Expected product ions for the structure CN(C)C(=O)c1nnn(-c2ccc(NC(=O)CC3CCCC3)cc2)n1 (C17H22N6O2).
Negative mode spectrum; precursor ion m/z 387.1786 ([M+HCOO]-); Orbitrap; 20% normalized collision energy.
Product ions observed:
m/z	相対強度
268.108	21
313.166	28
341.172	100
